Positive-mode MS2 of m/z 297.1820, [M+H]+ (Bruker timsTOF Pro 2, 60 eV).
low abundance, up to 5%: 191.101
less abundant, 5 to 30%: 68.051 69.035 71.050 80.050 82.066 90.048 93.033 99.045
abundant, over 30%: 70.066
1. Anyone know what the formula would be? C15H24N2O4
2. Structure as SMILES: O=C(O)CN(CC1CC1)C1CC(NC(=O)C2CCOC2)C1
